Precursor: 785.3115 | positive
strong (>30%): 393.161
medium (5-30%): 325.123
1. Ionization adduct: [2M+H]+
2. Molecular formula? C18H24N4O4S
3. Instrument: Bruker timsTOF Pro 2
4. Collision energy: 40 eV
5. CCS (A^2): 260.8
